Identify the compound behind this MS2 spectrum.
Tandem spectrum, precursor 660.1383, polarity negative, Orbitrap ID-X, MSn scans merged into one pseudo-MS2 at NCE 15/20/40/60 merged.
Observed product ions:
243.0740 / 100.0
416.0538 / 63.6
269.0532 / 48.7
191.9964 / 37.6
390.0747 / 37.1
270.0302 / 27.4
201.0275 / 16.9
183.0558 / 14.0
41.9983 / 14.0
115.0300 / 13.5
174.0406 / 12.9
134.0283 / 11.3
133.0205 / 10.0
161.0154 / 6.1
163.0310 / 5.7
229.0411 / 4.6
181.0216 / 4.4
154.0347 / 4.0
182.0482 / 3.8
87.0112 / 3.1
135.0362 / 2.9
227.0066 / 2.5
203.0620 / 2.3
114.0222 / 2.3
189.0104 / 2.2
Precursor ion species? [M-H]-
If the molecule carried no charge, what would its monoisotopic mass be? 661.1452
Interpreted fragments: 191.9964 C8H3ClN3O-; 183.0558 C11H7N2O-; 41.9983 CNO-
Which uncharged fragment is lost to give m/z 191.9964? C24H19F3N4O3
What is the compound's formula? C32H23ClF3N7O4
Substructure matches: amide, urea, benzene ring, pyridine, trifluoromethyl, aryl chloride
What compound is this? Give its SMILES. O=C(Nc1cccc(-c2nc(-c3ccc(NC(=O)c4cccnc4)cc3Cl)no2)c1)Nc1ccc(NC(=O)C2CC2)c(C(F)(F)F)c1
Compound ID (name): EGFR-IN-8
